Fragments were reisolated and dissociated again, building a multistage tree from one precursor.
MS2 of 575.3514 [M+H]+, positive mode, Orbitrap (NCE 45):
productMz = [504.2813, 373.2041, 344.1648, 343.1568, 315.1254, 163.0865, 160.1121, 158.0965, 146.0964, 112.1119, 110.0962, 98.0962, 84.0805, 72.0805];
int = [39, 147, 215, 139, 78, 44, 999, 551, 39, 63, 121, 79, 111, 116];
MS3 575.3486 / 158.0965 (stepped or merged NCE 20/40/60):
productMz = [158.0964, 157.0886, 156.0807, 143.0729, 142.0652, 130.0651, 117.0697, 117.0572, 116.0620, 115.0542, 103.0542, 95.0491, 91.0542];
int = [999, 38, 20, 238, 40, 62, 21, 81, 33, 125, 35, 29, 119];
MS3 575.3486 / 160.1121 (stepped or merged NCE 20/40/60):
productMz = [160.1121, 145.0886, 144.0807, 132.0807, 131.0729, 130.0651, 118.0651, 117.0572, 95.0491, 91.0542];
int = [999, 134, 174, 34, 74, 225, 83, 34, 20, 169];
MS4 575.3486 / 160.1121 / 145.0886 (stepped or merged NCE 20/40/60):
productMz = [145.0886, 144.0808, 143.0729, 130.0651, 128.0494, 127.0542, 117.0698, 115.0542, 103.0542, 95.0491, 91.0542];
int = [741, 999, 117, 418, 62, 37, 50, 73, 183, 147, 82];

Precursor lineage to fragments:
C36H43N6O+, minus C25H31N5O gives C11H12N+
C36H43N6O+, minus C25H29N5O gives C11H14N+, minus CH3 gives C10H11N+
- Neutral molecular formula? C36H42N6O
- In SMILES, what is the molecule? Cc1cn(CCN2CCN(c3ccccc3-c3cc(C#N)cc(C(=O)NCCCN4CCCC4)c3)CC2)c2ccccc12
